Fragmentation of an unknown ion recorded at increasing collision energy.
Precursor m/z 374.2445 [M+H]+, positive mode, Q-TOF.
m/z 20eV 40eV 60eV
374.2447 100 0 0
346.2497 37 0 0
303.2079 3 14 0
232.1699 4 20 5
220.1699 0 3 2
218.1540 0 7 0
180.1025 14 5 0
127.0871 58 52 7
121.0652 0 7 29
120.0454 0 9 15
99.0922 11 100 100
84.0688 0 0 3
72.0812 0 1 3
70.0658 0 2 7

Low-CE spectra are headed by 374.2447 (C21H32N3O3+); high-CE spectra are headed by 99.0922 (C5H11N2+).
1. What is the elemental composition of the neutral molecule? C21H31N3O3
2. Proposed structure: COc1ccc(CCC2CCN(C(=O)CN3CCN(C)C(=O)C3)CC2)cc1
